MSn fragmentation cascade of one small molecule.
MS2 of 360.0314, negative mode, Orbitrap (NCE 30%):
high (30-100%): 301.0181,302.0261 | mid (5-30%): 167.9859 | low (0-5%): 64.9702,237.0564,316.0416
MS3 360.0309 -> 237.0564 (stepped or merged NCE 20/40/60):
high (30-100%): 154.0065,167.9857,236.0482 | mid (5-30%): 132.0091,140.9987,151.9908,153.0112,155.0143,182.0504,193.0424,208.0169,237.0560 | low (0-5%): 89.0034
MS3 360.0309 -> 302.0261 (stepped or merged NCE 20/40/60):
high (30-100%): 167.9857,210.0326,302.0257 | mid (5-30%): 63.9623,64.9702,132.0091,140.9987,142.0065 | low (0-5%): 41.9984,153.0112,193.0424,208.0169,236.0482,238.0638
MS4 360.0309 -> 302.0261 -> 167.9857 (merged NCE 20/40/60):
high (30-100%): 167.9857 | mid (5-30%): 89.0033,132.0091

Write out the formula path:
C14H15ClNO6S- -(C2H3O4S)-> C12H12ClNO2-
C14H15ClNO6S- -(C2H2O2)-> C12H13ClNO4S- -(C5H10O2S)-> C7H3ClNO2-
1. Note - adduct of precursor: [M-H]-
2. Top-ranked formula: C14H16ClNO6S
3. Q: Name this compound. 2-{2-chloro-4-[2-(1,1-dioxo-1lambda6-thiolan-3-yl)acetamido]phenoxy}acetic acid
4. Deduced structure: O=C(O)COc1ccc(NC(=O)CC2CCS(=O)(=O)C2)cc1Cl
